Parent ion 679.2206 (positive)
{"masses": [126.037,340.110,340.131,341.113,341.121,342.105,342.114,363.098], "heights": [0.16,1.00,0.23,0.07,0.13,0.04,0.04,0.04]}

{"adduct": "[2M+H]+", "formula": "C15H21N3O2S2", "smiles": "Cc1ccc(S(=O)(=O)NC(C)(C)c2nccs2)cc1N(C)C", "instrument": "Bruker timsTOF Pro 2", "collision_energy": "20 eV", "ccs": "255.3"}
